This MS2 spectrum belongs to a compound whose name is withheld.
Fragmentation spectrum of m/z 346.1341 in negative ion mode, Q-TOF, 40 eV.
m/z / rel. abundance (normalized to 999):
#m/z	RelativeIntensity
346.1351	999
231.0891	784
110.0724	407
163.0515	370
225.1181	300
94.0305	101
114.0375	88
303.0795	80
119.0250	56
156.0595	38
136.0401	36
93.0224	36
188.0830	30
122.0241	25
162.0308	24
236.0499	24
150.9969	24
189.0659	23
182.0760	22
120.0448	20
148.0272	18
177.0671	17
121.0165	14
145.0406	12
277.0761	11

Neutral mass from [M-H]-: 346.1341 + 1.0073 = 347.1414 Da.
Accurate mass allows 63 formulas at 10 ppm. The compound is C16H21N5O2S (-0.6 ppm, 9 rings plus double bonds).
Peak-by-peak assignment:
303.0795 C13H13N5O2S-, loss of C3H7
225.1181 C10H17N4S-, loss of C6H3NO2
163.0515 C8H7N2O2-, loss of C8H13N3S
119.0250 C6H3N2O-, loss of C10H17N3OS
94.0305 C5H4NO-, loss of C11H16N4OS
These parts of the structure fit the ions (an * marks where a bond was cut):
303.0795 *Cc1nsc(N2CCN(C(=O)c3ccc(=O)[nH]c3)CC2)n1
225.1181 *N1CCN(c2nc(CC(C)C)ns2)CC1
94.0305 *c1ccc(=O)[nH]c1
On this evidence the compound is 5-{4-[3-(2-methylpropyl)-1,2,4-thiadiazol-5-yl]piperazine-1-carbonyl}-1,2-dihydropyridin-2-one (C16H21N5O2S), SMILES CC(C)Cc1nsc(N2CCN(C(=O)c3ccc(=O)[nH]c3)CC2)n1.
